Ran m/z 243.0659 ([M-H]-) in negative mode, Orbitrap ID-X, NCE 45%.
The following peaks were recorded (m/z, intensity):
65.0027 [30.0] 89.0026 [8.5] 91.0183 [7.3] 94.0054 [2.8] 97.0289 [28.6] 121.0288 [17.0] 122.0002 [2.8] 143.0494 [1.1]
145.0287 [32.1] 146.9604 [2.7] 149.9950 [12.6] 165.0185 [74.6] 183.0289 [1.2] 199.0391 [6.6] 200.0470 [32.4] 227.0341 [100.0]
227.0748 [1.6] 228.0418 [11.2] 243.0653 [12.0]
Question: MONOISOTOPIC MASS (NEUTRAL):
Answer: 244.0736
Question: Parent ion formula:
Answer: C14H11O4-
Question: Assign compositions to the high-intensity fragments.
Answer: 227.0341 C13H7O4-; 200.0470 C12H8O3-; 165.0185 C8H5O4-
Question: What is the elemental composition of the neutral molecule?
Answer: C14H12O4
Question: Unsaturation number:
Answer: 9
Question: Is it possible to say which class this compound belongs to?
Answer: Benzenoids / Benzene and substituted derivatives
Question: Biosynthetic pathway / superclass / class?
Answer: Polyketides; Phloroglucinols
Question: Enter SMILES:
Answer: O=C(c1ccccc1)c1c(O)cc(OC)cc1O
Question: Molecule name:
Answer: Cotoin
